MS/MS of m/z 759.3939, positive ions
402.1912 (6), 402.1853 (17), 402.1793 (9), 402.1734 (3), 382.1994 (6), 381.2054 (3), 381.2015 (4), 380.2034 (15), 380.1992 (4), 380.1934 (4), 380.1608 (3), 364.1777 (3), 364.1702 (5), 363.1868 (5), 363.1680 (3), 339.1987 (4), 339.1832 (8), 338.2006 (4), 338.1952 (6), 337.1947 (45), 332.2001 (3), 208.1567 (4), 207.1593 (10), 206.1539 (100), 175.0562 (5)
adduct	[2M+H]+
formula	C19H29N3O3S
fragments	380.1992 C19H30N3O3S+; 337.1947 C18H29N2O2S+; 206.1539 C13H20NO+
smiles	C(CSC)C(NC(N)=O)C(=O)N1CCC(Oc2cc(C)ccc2C)CC1
instrument	Bruker timsTOF Pro 2
collision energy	40 eV
ccs	272.7
